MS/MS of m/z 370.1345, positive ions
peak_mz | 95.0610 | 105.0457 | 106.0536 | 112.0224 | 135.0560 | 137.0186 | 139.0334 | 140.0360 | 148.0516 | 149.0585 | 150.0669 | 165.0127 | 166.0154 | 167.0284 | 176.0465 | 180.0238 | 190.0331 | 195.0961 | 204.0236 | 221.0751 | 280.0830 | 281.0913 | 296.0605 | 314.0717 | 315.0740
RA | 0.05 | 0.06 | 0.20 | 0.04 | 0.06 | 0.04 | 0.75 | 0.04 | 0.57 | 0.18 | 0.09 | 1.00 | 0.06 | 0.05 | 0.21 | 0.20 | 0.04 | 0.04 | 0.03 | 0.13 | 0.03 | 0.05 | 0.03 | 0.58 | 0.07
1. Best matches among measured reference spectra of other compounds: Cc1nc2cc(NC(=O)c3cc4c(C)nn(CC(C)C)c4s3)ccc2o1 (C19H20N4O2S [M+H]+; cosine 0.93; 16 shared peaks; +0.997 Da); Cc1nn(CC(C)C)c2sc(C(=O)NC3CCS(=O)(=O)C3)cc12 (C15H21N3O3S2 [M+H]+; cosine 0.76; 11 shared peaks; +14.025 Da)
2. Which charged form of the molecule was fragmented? [M+H]+
3. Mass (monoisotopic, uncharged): 369.1259
4. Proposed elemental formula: C18H19N5O2S
5. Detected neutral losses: C4H8 (butene) to 314.0717
6. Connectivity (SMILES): Cc1nn(CC(C)C)c2sc(C(=O)Nc3ccc4[nH]c(=O)[nH]c4c3)cc12
7. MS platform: Bruker timsTOF Pro 2
8. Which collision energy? 40 eV
9. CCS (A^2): 198.5
